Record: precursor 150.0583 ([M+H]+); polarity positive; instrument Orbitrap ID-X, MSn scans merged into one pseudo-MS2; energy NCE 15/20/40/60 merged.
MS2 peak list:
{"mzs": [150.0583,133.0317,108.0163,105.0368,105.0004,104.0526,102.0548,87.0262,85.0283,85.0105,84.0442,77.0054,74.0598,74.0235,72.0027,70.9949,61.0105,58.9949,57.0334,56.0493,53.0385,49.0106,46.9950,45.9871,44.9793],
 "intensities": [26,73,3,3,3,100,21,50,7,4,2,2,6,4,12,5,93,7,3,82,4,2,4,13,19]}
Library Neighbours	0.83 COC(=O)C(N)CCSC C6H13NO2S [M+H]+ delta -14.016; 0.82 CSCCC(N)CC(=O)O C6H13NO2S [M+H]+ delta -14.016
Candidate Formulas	C5H11NO2S (-0.2 ppm), C3H5F2N5 (-1.9 ppm)
Formula	C5H11NO2S
Class	Organic acids and derivatives > Carboxylic acids and derivatives > Amino acids, peptides, and analogues
Np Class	Amino acids and Peptides / Small peptides
Groups	carboxylic acid, primary amine, thioether
Name	methionine
Smiles	CSCCC(N)C(=O)O
Reported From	Caenorhabditis elegans, Homo sapiens, Escherichia coli, Saccharomyces cerevisiae and others
